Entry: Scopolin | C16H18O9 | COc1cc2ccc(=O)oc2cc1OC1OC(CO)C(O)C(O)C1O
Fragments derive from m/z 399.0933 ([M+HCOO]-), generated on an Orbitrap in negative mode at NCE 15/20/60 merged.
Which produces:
m/z 191.035 intensité 999 = C10H7O4-
m/z 176.011 intensité 399 = C9H4O4-
m/z 148.016 intensité 44 = C8H4O3-
m/z 44.998 intensité 271 = CHO2-
